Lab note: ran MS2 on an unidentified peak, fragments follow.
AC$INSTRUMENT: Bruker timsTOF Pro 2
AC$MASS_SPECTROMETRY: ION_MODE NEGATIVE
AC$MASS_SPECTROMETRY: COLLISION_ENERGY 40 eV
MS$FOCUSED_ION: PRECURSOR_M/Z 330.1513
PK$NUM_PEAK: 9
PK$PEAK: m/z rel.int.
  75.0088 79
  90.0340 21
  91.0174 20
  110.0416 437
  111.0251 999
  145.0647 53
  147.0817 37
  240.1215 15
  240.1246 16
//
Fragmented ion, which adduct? [M-H]-
What's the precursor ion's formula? C19H21FNO3-
Top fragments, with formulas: 147.0817 C10H11O-; 145.0647 C10H9O-; 111.0251 C6H4FO-
Which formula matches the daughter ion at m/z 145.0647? C10H9O-
Molecular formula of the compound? C19H22FNO3
SMILES: Cc1ccc(CC(CO)CNC(=O)COc2ccc(F)cc2)cc1
